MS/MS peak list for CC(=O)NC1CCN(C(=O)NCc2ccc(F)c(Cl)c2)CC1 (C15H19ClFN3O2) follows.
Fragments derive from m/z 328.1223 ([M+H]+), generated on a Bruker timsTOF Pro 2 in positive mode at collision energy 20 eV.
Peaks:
large [> 30 %]: 169.0979 [C8H13N2O2+]	127.0871 [C6H11N2O+]
medium [5–30 %]: 143.1186 [C7H15N2O+]	328.1233 [C15H20ClFN3O2+]	143.0064 [C7H5ClF+]
small [≤ 5 %]: 126.0920 [C7H12NO+]	84.0810 [C5H10N+]	125.0714 [C6H9N2O+]
